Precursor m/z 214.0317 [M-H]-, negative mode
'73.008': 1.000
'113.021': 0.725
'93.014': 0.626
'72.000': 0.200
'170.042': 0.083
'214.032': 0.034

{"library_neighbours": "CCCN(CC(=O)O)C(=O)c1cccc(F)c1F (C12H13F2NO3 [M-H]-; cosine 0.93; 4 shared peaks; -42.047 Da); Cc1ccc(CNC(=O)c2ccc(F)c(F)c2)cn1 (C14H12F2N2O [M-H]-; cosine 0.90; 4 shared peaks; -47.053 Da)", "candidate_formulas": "C7H9F4NS (-1.0 ppm), C9H7F2NO3 (-2.0 ppm), C6H14ClNO3S (+3.2 ppm); 8 CHNOPSFCl formulas within 5 ppm", "formula": "C9H7F2NO3", "precursor_ion": "C9H6F2NO3-", "fragments": "170.042 C8H6F2NO-; 113.021 C6H3F2-; 93.014 C6H2F-; 73.008 C6H-; 72.000 C6-", "smiles": "O=C(O)CNC(=O)c1ccc(F)c(F)c1", "instrument": "Orbitrap ID-X, MSn scans merged into one pseudo-MS2", "collision_energy": "NCE 20/30/40/60 merged"}
